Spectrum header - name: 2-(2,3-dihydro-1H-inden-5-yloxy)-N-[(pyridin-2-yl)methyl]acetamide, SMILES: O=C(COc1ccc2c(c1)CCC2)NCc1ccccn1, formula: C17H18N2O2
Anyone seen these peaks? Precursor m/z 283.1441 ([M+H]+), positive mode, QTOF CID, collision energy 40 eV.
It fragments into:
ABUNDANT [>30%]: [91.054 [C7H7+], 92.050 [C6H6N+], 93.057 [C6H7N+], 107.061 [C6H7N2+], 117.070 [C9H9+], 121.076 [C7H9N2+]]
LESS ABUNDANT [5-30%]: [109.076 [C6H9N2+], 115.055 [C9H7+], 119.037 [C7H5NO+], 119.086 [C9H11+], 132.068 [C8H8N2+], 147.081 [C10H11O+]]
Collision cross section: 174.1
